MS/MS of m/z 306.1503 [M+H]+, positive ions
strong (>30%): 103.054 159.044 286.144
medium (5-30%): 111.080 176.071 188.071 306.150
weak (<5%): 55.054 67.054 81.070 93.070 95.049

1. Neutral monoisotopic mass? 305.1427
2. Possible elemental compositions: C17H20FNO3 (+1.0 ppm), C14H25Cl2N3 (+1.5 ppm), C12H23F4NOS (-2.0 ppm); 14 CHNOPSFCl formulas within 5 ppm
3. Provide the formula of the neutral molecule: C17H20FNO3
4. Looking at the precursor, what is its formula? C17H21FNO3+
5. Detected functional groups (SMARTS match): amide, benzene ring, furan
6. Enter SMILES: C(F)C1(CNC(=O)c2cc3c(C)cccc3o2)CCOCC1
7. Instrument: Orbitrap ID-X
8. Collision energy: NCE 20/30/60 merged
